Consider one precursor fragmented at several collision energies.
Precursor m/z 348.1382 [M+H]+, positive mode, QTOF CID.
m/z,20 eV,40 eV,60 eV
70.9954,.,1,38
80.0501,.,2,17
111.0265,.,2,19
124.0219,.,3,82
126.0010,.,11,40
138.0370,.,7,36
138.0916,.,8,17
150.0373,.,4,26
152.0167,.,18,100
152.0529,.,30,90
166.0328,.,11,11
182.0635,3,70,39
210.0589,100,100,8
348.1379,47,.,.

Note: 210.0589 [C10H12NO2S+] is the top peak at low CE, replaced by 152.0167 [C7H6NOS+] once the energy is high.
From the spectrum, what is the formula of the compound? C17H21N3O3S. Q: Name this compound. N,4-dimethyl-2-(oxan-3-yl)-N-[(6-oxo-1,6-dihydropyridin-2-yl)methyl]-1,3-thiazole-5-carboxamide. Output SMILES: Cc1nc(C2CCCOC2)sc1C(=O)N(C)Cc1cccc(=O)[nH]1.
